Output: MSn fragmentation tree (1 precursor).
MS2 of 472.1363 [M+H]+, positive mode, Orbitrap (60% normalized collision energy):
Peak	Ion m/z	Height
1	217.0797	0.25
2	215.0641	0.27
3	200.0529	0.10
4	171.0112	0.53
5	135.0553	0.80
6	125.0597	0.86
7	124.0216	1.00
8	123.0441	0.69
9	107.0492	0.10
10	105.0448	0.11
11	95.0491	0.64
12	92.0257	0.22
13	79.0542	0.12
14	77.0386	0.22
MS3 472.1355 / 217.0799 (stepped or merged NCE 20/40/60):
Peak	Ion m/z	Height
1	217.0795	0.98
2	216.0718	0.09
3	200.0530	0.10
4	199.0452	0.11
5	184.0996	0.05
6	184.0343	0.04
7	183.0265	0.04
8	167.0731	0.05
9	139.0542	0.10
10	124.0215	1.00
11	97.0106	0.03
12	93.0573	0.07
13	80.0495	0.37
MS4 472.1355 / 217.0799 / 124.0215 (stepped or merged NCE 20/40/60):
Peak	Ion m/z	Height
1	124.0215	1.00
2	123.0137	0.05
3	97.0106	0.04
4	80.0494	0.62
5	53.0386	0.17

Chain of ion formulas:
C23H26N3O4S2+, minus C11H13NO4S gives C12H13N2S+, minus C6H7N gives C6H6NS+
formula: C23H25N3O4S2
smiles: COc1ccc(S(=O)(=O)NCCCC(=O)Nc2ccc(Sc3ccc(N)cc3)cc2)cc1
name: BI-6C9
